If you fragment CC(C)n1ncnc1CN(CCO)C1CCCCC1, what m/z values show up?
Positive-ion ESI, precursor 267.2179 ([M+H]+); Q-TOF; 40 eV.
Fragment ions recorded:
- large [> 30 %]: 74.061 [C3H8NO+],83.086 [C6H11+],156.139 [C9H18NO+]
- medium [5–30 %]: 70.041 [C2H4N3+],112.087 [C5H10N3+]
- small [≤ 5 %]: 114.092 [C6H12NO+]
